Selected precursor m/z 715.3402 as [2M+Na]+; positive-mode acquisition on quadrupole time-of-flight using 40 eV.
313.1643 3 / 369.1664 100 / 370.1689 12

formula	C16H22N6O3
rdbe	9
